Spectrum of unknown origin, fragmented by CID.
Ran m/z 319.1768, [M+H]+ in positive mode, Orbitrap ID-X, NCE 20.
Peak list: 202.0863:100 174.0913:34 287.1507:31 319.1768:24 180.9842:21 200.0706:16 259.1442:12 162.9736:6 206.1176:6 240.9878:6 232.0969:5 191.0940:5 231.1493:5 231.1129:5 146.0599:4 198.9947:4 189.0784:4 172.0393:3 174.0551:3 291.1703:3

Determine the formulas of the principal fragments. 287.1507 C15H19N4O2+
Which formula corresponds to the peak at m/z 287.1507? C15H19N4O2+
Which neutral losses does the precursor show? CH4O (methanol) to 287.1507
Elemental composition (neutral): C16H22N4O3
Note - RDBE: 8
Q: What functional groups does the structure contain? amide; methoxy; benzene ring
Give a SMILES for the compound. n1(-c2ccc(OCC)cc2)nnc(C(=O)NCCC)c1COC
Putative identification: 1-(4-ethoxyphenyl)-5-(methoxymethyl)-N-propyl-1H-1,2,3-triazole-4-carboxamide
